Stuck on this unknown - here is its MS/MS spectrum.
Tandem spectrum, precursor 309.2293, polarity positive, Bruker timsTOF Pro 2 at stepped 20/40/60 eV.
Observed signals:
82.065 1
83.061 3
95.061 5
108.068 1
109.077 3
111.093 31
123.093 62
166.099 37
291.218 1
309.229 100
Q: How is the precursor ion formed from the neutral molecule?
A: [M+H]+
Q: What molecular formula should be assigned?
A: C16H28N4O2
Q: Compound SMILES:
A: CCc1nn(C)cc1CNC(=O)NC1CC(C)(C)OC1(C)C
